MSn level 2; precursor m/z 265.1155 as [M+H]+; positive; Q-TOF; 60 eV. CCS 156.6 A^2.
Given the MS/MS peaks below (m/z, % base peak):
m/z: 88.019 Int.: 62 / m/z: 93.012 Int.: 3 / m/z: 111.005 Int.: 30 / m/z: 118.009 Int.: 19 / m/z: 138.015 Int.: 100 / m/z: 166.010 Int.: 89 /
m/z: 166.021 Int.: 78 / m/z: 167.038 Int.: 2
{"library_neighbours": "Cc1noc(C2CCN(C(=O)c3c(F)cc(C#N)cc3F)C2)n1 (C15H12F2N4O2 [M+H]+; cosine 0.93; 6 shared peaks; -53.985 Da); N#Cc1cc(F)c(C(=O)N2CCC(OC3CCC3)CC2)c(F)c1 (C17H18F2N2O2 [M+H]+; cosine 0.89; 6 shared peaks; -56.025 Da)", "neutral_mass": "264.1074", "candidate_formulas": "C14H14F2N2O (+3.0 ppm), C14H17FN2S (-5.4 ppm), C17H13FN2 (+7.4 ppm), C11H18F2N2OS (-9.7 ppm); 20 CHNOPSFCl formulas within 10 ppm", "formula": "C14H14F2N2O", "precursor_ion": "C14H15F2N2O+", "smiles": "CC1(C)CCCN1C(=O)c1c(F)cc(C#N)cc1F", "name": "4-(2,2-dimethylpyrrolidine-1-carbonyl)-3,5-difluorobenzonitrile"}
